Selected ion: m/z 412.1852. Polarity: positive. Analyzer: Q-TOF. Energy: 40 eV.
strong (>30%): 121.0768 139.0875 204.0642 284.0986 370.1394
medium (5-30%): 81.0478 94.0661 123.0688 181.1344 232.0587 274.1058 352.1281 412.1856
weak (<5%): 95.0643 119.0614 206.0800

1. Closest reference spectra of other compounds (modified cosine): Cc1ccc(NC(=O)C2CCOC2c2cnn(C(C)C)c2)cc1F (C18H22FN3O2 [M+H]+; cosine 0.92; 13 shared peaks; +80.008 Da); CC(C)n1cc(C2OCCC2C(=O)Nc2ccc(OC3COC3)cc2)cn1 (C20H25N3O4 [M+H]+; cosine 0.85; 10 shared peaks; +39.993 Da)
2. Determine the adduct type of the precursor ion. [M+H]+
3. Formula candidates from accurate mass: C16H26N7O4P (-1.1 ppm), C20H24F3N3O3 (+2.3 ppm), C12H23F2N9O5 (-2.7 ppm), C13H29F4N5OS2 (+7.2 ppm), C16H29NO11 (+9.4 ppm); 113 CHNOPSFCl formulas within 10 ppm
4. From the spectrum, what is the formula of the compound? C20H24F3N3O3
5. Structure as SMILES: Cc1cc(NC(=O)C2CCOC2c2cnn(C(C)C)c2)ccc1OCC(F)(F)F
